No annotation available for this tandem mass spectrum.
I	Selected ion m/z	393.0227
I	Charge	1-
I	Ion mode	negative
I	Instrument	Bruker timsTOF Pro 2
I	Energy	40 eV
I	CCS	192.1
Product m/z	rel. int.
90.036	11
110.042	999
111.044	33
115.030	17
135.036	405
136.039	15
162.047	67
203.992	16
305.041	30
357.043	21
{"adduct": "[M-H]-", "fragments": "162.047 C8H5FN3-", "formula": "C16H12ClFN4O3S", "groups": "amide; sulfone; benzene ring; aryl fluoride; aryl chloride", "smiles": "CS(=O)(=O)c1ccc(Cl)c(NC(=O)c2cnn(-c3ccc(F)cc3)n2)c1"}
